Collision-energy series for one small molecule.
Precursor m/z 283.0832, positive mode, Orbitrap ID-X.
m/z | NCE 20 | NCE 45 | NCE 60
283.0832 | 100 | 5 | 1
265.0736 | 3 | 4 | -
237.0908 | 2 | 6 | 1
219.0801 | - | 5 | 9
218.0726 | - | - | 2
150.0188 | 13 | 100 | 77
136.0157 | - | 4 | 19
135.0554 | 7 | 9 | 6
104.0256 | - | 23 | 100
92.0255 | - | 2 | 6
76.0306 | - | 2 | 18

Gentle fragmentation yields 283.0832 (C14H11N4O3+) as the main ion, while stronger fragmentation makes 104.0256 (C7H4O+) the main ion.
Q: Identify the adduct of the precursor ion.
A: [M+H]+
Q: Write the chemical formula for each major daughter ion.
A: 150.0188 C7H4NO3+, 104.0256 C7H4O+, 76.0306 C6H4+
Q: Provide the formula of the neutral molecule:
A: C14H10N4O3
Q: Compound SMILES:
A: O=C(Nc1nc2ccccc2[nH]1)c1cccc([N+](=O)[O-])c1
